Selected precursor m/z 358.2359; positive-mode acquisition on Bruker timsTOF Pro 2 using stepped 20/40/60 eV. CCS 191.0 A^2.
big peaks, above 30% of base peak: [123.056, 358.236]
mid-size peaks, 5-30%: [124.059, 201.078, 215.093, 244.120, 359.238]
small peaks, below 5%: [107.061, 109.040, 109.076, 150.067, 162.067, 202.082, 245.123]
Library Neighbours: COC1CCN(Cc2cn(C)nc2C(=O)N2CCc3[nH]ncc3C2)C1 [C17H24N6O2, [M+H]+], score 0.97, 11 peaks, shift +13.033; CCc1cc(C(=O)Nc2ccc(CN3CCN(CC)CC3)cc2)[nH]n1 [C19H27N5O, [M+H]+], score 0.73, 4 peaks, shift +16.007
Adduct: [M+H]+
Formula: C18H27N7O
Fragments: 244.120 C12H14N5O+, 215.093 C11H11N4O+, 201.078 C10H9N4O+, 123.056 C6H7N2O+
Rdbe: 9
Smiles: c1c(CN2CCC(N(C)C)C2)c(C(=O)N2CCc3[nH]ncc3C2)nn1C
